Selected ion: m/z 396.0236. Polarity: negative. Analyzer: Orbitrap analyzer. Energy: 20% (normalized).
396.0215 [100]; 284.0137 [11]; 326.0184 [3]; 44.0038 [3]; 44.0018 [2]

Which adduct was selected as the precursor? [M-H]-
MolecularFormula: C16H10ClF6NO2
Groups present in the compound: amide, alcohol, benzene ring, trifluoromethyl, aryl chloride
Predicted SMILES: O=C(Nc1ccc(C(O)(C(F)(F)F)C(F)(F)F)cc1)c1ccccc1Cl
